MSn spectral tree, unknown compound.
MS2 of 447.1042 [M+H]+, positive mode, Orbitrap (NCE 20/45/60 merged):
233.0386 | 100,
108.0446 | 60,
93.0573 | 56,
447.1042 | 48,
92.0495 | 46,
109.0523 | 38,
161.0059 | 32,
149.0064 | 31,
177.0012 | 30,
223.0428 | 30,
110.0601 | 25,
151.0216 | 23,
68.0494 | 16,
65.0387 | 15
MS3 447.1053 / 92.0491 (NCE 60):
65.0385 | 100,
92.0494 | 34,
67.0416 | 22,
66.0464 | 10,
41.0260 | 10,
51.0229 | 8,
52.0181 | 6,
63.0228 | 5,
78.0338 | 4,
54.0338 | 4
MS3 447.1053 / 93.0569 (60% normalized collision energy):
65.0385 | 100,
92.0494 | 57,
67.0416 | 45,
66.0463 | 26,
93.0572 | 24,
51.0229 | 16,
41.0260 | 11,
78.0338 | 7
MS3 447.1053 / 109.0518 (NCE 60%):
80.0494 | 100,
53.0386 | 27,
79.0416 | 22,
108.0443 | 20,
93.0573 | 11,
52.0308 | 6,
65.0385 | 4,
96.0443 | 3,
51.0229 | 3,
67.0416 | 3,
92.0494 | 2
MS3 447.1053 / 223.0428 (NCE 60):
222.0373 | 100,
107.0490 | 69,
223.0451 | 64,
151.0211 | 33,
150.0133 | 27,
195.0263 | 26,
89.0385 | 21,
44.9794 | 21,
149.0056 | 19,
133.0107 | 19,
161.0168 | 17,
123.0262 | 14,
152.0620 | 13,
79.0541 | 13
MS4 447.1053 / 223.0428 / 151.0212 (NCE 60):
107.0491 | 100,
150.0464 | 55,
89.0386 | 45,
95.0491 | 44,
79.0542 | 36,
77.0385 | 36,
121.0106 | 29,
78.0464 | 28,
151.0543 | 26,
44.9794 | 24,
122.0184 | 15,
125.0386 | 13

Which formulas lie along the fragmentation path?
C21H23N2O5S2+, minus C15H17NO5S2 gives C6H6N+
C21H23N2O5S2+, minus C15H16NO5S2 gives C6H7N+
C21H23N2O5S2+, minus C15H16NO4S2 gives C6H7NO+
formula: C21H22N2O5S2
smiles: CCOC(=O)c1cc2cc(S(=O)(=O)N3CCC(OCc4ccncc4)C3)ccc2s1
